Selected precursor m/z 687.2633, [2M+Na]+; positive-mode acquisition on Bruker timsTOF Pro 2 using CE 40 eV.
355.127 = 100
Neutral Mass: 332.1372
Formula: C17H20N2O5
Precursor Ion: C34H40N4NaO10+
Fragments: 355.127 C17H20N2NaO5+
